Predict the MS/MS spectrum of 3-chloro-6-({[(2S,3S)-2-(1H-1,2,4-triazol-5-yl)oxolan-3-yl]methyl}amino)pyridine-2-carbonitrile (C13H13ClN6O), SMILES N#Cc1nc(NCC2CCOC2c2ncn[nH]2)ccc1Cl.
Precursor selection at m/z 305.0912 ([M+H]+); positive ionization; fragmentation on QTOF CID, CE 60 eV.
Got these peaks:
>30%:
122.0720; 136.9906; 139.0062; 166.0175
5-30%:
78.0345; 82.0410; 83.0488; 95.0607; 101.0140; 103.0297; 107.0483; 109.9798; 111.9956; 120.0562; 155.0012
<5%:
76.0190; 80.0502; 96.0561; 131.0486; 134.0723
CCS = 164.8
